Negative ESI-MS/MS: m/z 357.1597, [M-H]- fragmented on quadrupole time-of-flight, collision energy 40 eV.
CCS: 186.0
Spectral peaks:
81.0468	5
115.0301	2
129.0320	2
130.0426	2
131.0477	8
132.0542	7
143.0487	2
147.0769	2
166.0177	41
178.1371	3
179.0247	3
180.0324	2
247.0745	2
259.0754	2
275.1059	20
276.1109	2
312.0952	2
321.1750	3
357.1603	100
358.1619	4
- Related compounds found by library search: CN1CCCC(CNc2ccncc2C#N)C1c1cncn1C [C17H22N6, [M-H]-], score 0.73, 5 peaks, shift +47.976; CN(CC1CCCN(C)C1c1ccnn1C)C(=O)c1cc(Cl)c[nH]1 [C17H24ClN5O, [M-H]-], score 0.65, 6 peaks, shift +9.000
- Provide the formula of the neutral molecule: C18H23ClN6
- Fragment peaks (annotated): 166.0177 C7H5ClN3-; 131.0477 C7H5N3-; 81.0468 C4H5N2-
- Substructures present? tertiary amine, nitrile, pyridine, piperidine, imidazole, aryl chloride
- What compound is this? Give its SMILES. Cc1c(Cl)cnc(NCC2CCCN(C)C2c2cncn2C)c1C#N
